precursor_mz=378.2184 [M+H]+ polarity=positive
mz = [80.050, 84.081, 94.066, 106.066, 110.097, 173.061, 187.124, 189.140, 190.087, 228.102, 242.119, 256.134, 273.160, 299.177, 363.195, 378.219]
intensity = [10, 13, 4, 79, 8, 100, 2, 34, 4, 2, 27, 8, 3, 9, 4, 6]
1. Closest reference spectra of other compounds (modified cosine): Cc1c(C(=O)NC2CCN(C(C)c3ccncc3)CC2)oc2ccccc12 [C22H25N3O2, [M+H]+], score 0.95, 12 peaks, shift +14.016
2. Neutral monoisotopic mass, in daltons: 377.2103
3. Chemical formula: C23H27N3O2
4. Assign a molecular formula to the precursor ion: C23H28N3O2+
5. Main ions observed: 242.119 C15H16NO2+; 189.140 C12H17N2+; 173.061 C11H9O2+; 106.066 C7H8N+; 84.081 C5H10N+
6. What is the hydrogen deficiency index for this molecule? 12
7. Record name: 3,7-dimethyl-N-{1-[1-(pyridin-4-yl)ethyl]piperidin-4-yl}-1-benzofuran-2-carboxamide
8. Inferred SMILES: Cc1cccc2c(C)c(C(=O)NC3CCN(C(C)c4ccncc4)CC3)oc12
9. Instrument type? Bruker timsTOF Pro 2
10. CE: 40 eV
11. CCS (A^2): 198.2
